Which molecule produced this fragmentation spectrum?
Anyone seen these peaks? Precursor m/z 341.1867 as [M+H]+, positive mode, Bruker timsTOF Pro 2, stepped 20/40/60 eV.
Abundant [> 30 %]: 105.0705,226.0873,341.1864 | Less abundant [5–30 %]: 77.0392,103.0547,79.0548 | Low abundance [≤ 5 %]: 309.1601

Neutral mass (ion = [M+H]+): 341.1867 - 1.0073 = 340.1794 Da.
41 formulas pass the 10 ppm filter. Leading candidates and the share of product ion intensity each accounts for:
C13H24N8OS +0.1 ppm, 100%
C20H24N2O3 +2.1 ppm, 100%
C15H25ClN6O +4.7 ppm, 100%
Tied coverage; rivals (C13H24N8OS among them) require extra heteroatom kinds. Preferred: C20H24N2O3, +2.1 ppm, RDBE 10.
How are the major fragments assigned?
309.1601 C19H21N2O2+, loss of methanol (CH4O)
226.0873 C14H12NO2+, loss of C6H13NO
105.0705 C8H9+, loss of C12H16N2O3
103.0547 C8H7+, loss of C12H18N2O3
79.0548 C6H7+, loss of C14H18N2O3
77.0392 C6H5+, loss of C14H20N2O3; phenyl
Fragment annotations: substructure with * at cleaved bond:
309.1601 *C1CCN(C(=O)c2cccn(Cc3cccc(C)c3)c2=O)CC1
226.0873 *C(=O)c1cccn(Cc2cccc(C)c2)c1=O
105.0705 *Cc1cccc(C)c1
103.0547 *Cc1cccc(C)c1
The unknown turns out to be 3-(4-methoxypiperidine-1-carbonyl)-1-[(3-methylphenyl)methyl]-1,2-dihydropyridin-2-one; its formula is C20H24N2O3 and its SMILES is COC1CCN(C(=O)c2cccn(Cc3cccc(C)c3)c2=O)CC1.
